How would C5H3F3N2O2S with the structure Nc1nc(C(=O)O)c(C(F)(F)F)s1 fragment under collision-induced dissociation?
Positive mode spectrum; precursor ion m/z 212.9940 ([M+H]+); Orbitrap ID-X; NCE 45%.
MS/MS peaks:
212.9940/9.0
194.9833/13.2
167.9725/2.3
166.9884/100.0
139.9776/26.1
112.9667/20.5
